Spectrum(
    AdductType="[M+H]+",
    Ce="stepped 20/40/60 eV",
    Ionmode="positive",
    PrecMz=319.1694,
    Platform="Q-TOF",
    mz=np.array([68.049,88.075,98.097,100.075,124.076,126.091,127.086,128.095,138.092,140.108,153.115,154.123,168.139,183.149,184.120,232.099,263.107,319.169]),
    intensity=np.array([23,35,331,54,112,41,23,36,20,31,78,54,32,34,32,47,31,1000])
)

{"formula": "C14H26N2O4S", "smiles": "CCC1CN(C(=O)C(C)S(C)(=O)=O)CC1N1CCOCC1"}
